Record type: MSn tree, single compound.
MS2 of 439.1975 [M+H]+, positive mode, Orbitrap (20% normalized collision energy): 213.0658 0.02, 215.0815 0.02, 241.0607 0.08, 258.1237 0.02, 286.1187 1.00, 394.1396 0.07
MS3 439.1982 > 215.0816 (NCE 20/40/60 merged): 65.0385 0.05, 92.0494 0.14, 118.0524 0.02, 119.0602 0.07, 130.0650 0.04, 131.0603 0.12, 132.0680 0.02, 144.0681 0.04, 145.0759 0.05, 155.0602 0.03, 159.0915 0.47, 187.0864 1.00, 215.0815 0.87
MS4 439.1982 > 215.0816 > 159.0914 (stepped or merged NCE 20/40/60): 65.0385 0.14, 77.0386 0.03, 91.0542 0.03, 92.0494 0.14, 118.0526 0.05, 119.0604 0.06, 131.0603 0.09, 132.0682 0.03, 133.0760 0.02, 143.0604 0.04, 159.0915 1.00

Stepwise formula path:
C23H27N4O5+ -(C11H16N2O3)-> C12H11N2O2+ -(C2O2)-> C10H11N2+
Proposed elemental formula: C23H26N4O5
Structural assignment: CCNC(=O)CCc1nc2ccccc2n(CC(=O)Nc2cc(OC)cc(OC)c2)c1=O
State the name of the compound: 3-(4-{[(3,5-DIMETHOXYPHENYL)CARBAMOYL]METHYL}-3-OXO-3,4-DIHYDROQUINOXALIN-2-YL)-N-ETHYLPROPANAMIDE
